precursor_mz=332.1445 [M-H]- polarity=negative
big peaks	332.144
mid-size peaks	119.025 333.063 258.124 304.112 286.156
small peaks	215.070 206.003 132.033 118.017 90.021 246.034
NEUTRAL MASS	333.1511
CANDIDATE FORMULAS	C17H23N3O2S (+2.0 ppm), C16H25ClFNO3 (+3.2 ppm), C14H27ClF3NS (+3.9 ppm), C10H24FN3O8 (-8.9 ppm); 46 CHNOPSFCl formulas within 10 ppm
FORMULA	C17H23N3O2S
FRAGMENTS	304.112 C15H18N3O2S-, 286.156 C16H20N3O2-, 258.124 C14H16N3O2-, 206.003 C8H4N3O2S-, 119.025 C6H3N2O-
SMILES	CSc1[nH]c(=O)c(C(=O)NCC2(CC(C)C)CCC2)cc1C#N
INSTRUMENT	Bruker timsTOF Pro 2
COLLISION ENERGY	stepped 20/40/60 eV
CCS	184.9
